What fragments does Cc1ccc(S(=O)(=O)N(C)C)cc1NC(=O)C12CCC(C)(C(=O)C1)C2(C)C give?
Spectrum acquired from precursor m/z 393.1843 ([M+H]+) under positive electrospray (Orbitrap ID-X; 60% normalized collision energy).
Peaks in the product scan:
44.0496; 0.15
81.0700; 0.17
107.0858; 0.08
123.1172; 1.00
144.0813; 0.35
179.1075; 0.17
205.0770; 0.28
284.1661; 0.12
